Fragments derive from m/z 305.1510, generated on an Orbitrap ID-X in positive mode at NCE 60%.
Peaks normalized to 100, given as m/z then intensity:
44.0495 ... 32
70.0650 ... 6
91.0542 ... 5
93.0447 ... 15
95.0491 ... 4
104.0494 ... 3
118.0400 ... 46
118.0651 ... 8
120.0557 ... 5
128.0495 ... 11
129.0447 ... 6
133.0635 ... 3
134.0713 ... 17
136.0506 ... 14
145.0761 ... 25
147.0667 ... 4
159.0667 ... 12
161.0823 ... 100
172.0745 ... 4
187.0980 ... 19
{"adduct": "[M+H]+", "neutral_mass": "304.1436", "fragments": "161.0823 C8H9N4+, 118.0400 C6H4N3+, 44.0495 C2H6N+", "formula": "C17H16N6", "groups": "aniline nitrogen; nitrile; benzene ring; piperazine; pyrimidine", "smiles": "N#Cc1ccccc1N1CCN(c2ncnc3[nH]ccc23)CC1"}
